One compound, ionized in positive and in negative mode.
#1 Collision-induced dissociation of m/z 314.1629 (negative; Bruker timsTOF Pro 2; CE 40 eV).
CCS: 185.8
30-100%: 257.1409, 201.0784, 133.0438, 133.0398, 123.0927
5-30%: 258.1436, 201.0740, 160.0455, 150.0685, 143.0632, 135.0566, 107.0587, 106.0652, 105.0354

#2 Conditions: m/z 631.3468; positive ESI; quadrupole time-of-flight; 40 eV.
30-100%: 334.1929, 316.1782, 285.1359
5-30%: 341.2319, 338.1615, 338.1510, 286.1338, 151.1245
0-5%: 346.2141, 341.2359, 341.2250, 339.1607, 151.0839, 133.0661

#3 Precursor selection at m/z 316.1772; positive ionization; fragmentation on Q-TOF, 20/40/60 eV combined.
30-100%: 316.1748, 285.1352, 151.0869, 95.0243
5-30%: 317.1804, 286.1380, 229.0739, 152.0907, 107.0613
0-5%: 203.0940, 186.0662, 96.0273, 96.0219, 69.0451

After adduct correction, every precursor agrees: 315.1702 from 314.1629 as [M-H]-; 315.1698 from 631.3468 as [2M+H]+; 315.1699 from 316.1772 as [M+H]+.
FORMULA	C16H21N5O2
FRAGMENTS	from the [2M+H]+ precursor, 316.1782 C16H22N5O2+, 285.1359 C15H17N4O2+
SMILES	CNC(=O)Nc1ccc(NC(=O)c2cnn(CC(C)C)c2)cc1
